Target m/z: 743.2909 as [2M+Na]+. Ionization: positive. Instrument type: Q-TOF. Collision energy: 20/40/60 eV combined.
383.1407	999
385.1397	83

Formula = C19H24N2O3S
